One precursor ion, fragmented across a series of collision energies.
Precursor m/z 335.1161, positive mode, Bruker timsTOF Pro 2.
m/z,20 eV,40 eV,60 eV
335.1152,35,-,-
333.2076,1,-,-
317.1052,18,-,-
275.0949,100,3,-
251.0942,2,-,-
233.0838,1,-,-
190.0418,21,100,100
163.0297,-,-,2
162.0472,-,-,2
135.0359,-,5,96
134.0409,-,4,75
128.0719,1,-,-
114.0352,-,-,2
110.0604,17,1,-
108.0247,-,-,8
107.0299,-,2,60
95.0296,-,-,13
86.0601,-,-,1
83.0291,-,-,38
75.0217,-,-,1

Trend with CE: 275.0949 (C13H12FN4O2+) dominant early, 190.0418 (C9H5FN3O+) dominant late.
- Ion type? [M+H]+
- What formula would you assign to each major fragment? 317.1052 C15H14FN4O3+, 275.0949 C13H12FN4O2+, 190.0418 C9H5FN3O+, 110.0604 C6H8NO+, 95.0296 C6H4F+
- Composition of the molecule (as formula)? C15H15FN4O4
- Elucidated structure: O=C(O)CC1CN(C(=O)c2cnn(-c3ccc(F)cc3)n2)CCO1
